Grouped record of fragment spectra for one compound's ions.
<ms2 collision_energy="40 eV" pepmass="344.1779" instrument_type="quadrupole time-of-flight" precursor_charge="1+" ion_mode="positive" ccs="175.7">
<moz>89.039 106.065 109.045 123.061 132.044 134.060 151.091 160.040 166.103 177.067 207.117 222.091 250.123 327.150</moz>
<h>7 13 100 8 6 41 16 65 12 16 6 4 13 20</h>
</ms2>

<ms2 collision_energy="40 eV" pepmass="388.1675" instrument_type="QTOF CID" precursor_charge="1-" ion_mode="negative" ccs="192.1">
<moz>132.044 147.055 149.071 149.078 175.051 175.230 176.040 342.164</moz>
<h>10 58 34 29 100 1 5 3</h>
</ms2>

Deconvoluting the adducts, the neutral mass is 343.1706 from 344.1779 as [M+H]+; 343.1693 from 388.1675 as [M+HCOO]-.
formula: C19H22FN3O2
fragments: from the [M+H]+ precursor, 327.150 C19H20FN2O2+, 160.040 C9H6NO2+, 151.091 C10H12F+, 134.060 C8H8NO+, 109.045 C7H6F+
smiles: CC(C)(CNC(=O)NCc1cccc(C(N)=O)c1)c1ccc(F)cc1
